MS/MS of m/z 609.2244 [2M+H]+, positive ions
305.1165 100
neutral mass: 304.1091
formula: C15H17ClN4O
precursor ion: C30H35Cl2N8O2+
fragments: 305.1165 C15H18ClN4O+
instrument: Bruker timsTOF Pro 2
collision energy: 20 eV
ccs: 291.5
